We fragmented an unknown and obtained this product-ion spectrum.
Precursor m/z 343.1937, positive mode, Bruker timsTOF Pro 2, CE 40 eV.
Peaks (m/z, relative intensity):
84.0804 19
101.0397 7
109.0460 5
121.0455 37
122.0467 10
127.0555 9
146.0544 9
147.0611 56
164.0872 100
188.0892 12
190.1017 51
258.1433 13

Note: [M+H]+ assumed; M = 343.1937 - 1.0073 = 342.1864 Da.
Taking C19H23FN4O from the 41 candidates at 10 ppm (+2.4 ppm error, RDBE 10).
Fragments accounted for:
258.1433 C15H17FN3+, loss of C4H7NO
190.1017 C12H13FN+, loss of C7H11N3O
188.0892 C12H11FN+, loss of C7H13N3O
164.0872 C10H11FN+, loss of C9H13N3O
147.0611 C10H8F+, loss of C9H16N4O
146.0544 C10H7F+, loss of C9H17N4O
121.0455 C8H6F+, loss of C11H18N4O
109.0460 C7H6F+, loss of C12H18N4O; fluorobenzyl
84.0804 C5H10N+, loss of C14H14FN3O
Product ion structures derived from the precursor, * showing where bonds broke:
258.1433 *C(c1ccc(F)cc1)N1CCCC1Cn1cccn1
190.1017 *CC1CCCN1C(*)c1ccc(F)cc1
188.0892 *CC1CCCN1C(*)c1ccc(F)cc1
109.0460 *C(*)c1ccc(F)cc1
The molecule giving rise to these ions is n1(CC2CCCN2C(C(=O)NC2CC2)c2ccc(F)cc2)cccn1 (C19H23FN4O).
